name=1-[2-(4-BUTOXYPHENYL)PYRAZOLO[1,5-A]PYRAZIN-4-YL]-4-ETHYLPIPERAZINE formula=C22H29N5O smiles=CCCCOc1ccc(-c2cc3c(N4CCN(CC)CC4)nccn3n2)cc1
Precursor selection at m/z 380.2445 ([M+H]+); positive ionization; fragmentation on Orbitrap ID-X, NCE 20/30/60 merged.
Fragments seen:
380.244[76.1] (C22H30N5O+), 309.171[100.0] (C18H21N4O+), 278.116[3.5] (C16H14N4O+), 253.108[30.9] (C14H13N4O+), 252.100[28.9] (C14H12N4O+), 224.105[12.6], 134.071[13.2], 98.096[12.9] (C6H12N+)
